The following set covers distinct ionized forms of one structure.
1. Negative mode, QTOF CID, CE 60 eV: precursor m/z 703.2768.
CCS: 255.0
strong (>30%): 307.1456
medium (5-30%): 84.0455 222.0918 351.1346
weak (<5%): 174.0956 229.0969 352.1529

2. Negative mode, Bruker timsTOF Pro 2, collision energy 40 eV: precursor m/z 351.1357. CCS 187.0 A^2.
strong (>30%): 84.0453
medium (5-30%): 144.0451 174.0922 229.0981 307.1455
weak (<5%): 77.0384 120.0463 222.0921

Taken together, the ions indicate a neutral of 352.1420 from 703.2768 as [2M-H]-; 352.1430 from 351.1357 as [M-H]-.
Empirical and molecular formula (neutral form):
C20H20N2O4
Major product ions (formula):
from the [M-H]- precursor, 307.1455 C19H19N2O2-, 229.0981 C13H13N2O2-, 174.0922 C11H12NO-, 144.0451 C9H6NO-, 84.0453 C4H6NO-
Enter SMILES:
c1cc(CNC(=O)c2cccc(C(=O)O)c2)cc(CN2CCCC2=O)c1
